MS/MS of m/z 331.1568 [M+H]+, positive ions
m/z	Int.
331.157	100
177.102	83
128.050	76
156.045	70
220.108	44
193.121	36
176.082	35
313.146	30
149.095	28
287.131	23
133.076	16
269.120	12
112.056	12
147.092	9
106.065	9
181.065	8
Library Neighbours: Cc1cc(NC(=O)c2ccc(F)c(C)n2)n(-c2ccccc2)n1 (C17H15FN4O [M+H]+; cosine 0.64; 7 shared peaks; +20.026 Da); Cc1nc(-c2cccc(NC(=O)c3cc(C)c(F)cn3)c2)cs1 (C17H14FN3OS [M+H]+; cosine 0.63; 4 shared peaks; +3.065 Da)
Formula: C17H19FN4O2
Precursor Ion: C17H20FN4O2+
Fragments: 313.146 C17H18FN4O+; 287.131 C15H16FN4O+; 220.108 C11H14N3O2+; 193.121 C10H15N3O+; 177.102 C10H13N2O+; 176.082 C9H10N3O+; 149.095 C8H11N3+; 133.076 C8H9N2+
Smiles: Cc1cc(F)cnc1C(=O)NCc1ccnc(N2CCOCC2)c1
Instrument: Orbitrap ID-X
Collision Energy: NCE 45
